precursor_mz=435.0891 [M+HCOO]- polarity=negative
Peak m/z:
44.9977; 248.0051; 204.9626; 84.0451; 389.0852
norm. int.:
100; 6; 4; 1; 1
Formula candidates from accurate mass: C17H21Cl2FN2O3 (-1.1 ppm), C17H23ClO6S (+1.3 ppm), C12H19F4N4O2PS (+1.7 ppm), C20H20Cl2N2O2 (+1.8 ppm); 92 CHNOPSFCl formulas within 5 ppm
Which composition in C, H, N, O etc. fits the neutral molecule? C17H21Cl2FN2O3
Which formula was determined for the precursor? C18H22Cl2FN2O5-
Q: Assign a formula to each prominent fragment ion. 248.0051 C10H9Cl2FNO-, 204.9626 C8H4Cl2FO-
Groups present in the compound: alcohol; urea; benzene ring; morpholine; aryl fluoride; aryl chloride
Resolved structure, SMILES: O=C(NC1CCC(O)CC1)N1CCOC(c2cc(F)c(Cl)cc2Cl)C1
Which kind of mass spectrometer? Orbitrap ID-X
Energy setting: NCE 20
